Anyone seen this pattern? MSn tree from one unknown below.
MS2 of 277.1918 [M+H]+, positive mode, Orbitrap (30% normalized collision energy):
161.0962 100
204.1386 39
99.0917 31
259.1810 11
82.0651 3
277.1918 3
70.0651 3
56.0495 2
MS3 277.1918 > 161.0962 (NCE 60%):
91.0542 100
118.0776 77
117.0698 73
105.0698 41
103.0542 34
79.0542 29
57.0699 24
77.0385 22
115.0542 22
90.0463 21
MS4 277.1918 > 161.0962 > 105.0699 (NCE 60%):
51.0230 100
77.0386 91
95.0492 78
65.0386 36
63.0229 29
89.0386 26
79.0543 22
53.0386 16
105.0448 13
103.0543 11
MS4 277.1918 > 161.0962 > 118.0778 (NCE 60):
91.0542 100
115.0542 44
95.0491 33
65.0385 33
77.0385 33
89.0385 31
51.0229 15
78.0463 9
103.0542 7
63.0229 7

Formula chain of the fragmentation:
C16H25N2O2+ -(C5H12N2O)-> C11H13O+ -(C3H4O)-> C8H9+
C16H25N2O2+ -(C5H12N2O)-> C11H13O+ -(C2H3O)-> C9H10+
Question: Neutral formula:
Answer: C16H24N2O2
Question: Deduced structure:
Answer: CC(C)(C)c1ccc(C(=O)N2CCNCC(O)C2)cc1
